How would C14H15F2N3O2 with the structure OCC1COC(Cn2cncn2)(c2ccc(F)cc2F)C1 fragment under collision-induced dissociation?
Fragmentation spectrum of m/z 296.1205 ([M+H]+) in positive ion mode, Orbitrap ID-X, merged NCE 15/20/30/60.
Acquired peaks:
# Ion m/z|norm. int.|label
296.1206|82|C14H16F2N3O2+
227.0879|36|C12H13F2O2+
209.0774|3|C12H11F2O+
181.0824|2|C11H11F2+
164.0429|3|C10H6F2+
153.0507|4|C9H7F2+
141.0144|4|C7H3F2O+
127.0350|100|C7H5F2+
70.0398|27|C2H4N3+
